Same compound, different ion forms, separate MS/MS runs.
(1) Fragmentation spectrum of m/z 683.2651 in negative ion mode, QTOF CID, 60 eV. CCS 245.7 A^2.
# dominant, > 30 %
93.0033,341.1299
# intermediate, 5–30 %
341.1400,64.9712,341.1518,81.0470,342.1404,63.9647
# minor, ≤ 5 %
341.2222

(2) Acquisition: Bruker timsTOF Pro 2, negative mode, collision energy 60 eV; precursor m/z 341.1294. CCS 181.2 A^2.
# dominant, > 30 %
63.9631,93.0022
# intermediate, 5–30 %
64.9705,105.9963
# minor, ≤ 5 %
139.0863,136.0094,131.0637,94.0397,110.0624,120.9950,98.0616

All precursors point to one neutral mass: 342.1362 from 683.2651 as [2M-H]-; 342.1367 from 341.1294 as [M-H]-.
1. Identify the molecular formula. C14H22N4O4S
2. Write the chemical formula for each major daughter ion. from the [M-H]- precursor, 139.0863 C7H11N2O-, 105.9963 C2H4NO2S-, 93.0022 C2H5O2S-, 64.9705 HO2S-, 63.9631 O2S-
3. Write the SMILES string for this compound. CN1C(=O)CCC(CNS(=O)(=O)C2COC2)C1c1cnn(C)c1
